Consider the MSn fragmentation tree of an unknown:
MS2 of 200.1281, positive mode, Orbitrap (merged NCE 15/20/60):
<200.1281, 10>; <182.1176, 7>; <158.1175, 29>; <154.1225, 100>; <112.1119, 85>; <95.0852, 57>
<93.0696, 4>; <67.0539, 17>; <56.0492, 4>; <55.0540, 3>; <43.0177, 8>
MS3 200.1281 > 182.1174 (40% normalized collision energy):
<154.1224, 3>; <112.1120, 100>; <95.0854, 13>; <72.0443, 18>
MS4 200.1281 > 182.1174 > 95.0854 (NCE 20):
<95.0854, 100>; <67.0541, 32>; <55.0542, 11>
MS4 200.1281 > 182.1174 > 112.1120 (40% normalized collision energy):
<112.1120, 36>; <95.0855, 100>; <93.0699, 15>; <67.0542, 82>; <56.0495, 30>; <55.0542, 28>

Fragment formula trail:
C10H18NO3+ -(H2O)-> C10H16NO2+ -(C3H5NO2)-> C7H11+
C10H18NO3+ -(H2O)-> C10H16NO2+ -(C3H2O2)-> C7H14N+
ADDUCT	[M+H]+
FORMULA	C10H17NO3
NAME	1-acetamido-4-methylcyclohexane-1-carboxylic acid
SMILES	O=C(O)C1(NC(C)=O)CCC(C)CC1
